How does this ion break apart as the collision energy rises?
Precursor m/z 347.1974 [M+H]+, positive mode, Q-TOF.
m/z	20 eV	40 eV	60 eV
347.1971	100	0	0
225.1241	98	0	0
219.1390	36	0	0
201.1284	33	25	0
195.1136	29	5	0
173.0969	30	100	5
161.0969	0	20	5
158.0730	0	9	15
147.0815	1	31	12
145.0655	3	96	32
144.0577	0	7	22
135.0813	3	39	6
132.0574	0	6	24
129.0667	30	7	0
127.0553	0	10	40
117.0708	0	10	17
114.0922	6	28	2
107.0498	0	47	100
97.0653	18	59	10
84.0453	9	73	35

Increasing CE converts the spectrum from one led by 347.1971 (C19H27N2O4+) to one led by 107.0498 (C7H7O+).
{"fragments": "225.1241 C11H17N2O3+; 219.1390 C14H19O2+; 201.1284 C14H17O+; 195.1136 C10H15N2O2+; 173.0969 C12H13O+; 161.0969 C11H13O+; 158.0730 C11H10O+; 147.0815 C10H11O+", "formula": "C19H26N2O4", "smiles": "CCOc1ccc(C2(CNC(=O)C3CCC(=O)N3)CCOCC2)cc1", "name": "N-{[4-(4-ethoxyphenyl)oxan-4-yl]methyl}-5-oxopyrrolidine-2-carboxamide"}
